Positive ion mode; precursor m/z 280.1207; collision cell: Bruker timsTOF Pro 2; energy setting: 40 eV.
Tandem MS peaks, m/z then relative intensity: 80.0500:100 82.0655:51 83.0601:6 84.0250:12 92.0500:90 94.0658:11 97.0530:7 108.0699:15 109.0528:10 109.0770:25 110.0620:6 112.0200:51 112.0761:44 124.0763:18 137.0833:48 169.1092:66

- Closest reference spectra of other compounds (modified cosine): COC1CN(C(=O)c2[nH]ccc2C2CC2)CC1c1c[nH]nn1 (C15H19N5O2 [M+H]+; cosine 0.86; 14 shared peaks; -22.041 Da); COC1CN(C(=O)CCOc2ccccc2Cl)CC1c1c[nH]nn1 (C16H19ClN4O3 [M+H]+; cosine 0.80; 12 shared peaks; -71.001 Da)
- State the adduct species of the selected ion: [M+H]+
- Formula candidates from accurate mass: C12H14FN5O2 (+1.0 ppm), C11H21NO5S (-2.2 ppm), C7H17F4N5S (-2.3 ppm), C15H21NS2 (+6.7 ppm), C12H23ClNO2P (-7.4 ppm); 21 CHNOPSFCl formulas within 10 ppm
- So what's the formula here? C12H14FN5O2
- For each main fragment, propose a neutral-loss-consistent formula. 112.0200 C5H3FNO+; 82.0655 C5H8N+; 80.0500 C5H6N+
- Report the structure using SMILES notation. COC1CN(C(=O)c2cc(F)c[nH]2)CC1c1c[nH]nn1
